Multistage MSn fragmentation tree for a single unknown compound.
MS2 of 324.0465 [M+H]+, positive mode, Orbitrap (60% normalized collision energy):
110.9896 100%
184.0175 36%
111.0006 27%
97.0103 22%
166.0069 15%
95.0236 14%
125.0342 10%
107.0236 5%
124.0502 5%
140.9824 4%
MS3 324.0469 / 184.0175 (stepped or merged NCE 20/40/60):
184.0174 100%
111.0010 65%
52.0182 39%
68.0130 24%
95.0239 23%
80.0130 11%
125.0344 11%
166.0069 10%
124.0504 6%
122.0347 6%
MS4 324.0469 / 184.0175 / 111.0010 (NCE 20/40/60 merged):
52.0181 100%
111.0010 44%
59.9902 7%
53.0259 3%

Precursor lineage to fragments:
C13H14N3O3S2+, minus C7H8OS gives C6H6N3O2S+, minus C2H3NO2 gives C4H3N2S+
Which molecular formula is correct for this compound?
C13H13N3O3S2
Annotated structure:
CCOC(=O)c1cnc(SCC(=O)c2cccs2)nc1N
Identified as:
ethyl 4-amino-2-{[2-oxo-2-(2-thienyl)ethyl]sulfanyl}-5-pyrimidinecarboxylate
